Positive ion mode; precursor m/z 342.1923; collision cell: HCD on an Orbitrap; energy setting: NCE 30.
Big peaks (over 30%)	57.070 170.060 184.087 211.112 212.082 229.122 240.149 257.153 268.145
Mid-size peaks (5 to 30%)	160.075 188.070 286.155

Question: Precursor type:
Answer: [M+H]+
Question: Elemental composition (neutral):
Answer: C18H23N5O2
Question: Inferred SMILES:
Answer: c1cc(C2C(C(=O)OCC)=C(C)Nc3nnnn32)ccc1C(C)(C)C
